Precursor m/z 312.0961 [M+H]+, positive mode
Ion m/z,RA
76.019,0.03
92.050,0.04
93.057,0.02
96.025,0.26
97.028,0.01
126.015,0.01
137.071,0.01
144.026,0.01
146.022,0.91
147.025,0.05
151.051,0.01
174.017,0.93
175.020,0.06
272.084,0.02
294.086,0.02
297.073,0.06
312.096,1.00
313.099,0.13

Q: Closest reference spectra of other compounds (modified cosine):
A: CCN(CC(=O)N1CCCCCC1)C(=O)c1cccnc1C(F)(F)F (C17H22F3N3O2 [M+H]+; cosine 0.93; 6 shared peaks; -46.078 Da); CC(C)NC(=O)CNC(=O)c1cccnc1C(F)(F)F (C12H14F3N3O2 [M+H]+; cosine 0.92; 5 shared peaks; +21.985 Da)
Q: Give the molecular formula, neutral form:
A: C14H12F3N3O2
Q: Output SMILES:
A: COc1ncc(C)cc1NC(=O)c1cccnc1C(F)(F)F
Q: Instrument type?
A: Bruker timsTOF Pro 2
Q: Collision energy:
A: 20/40/60 eV combined
Q: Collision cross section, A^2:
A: 166.4
